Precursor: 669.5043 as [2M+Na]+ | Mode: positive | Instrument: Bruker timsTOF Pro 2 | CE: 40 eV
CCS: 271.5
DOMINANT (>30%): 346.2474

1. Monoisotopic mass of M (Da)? 323.2573
2. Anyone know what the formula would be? C18H33N3O2
3. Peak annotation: 346.2474 C18H33N3NaO2+
